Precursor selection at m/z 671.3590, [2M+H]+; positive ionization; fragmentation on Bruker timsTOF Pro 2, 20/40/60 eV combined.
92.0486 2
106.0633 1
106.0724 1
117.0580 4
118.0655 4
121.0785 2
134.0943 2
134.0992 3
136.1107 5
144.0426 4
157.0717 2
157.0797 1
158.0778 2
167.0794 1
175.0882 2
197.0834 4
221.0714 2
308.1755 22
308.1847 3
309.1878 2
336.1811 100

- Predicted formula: C19H21N5O
- Annotate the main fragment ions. 336.1811 C19H22N5O+, 197.0834 C11H9N4+, 134.0992 C9H12N+, 118.0655 C8H8N+, 117.0580 C8H7N+
- Top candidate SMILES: CC(C)C(c1cccnc1)N(C)C(=O)c1cccc(-n2ccnn2)c1
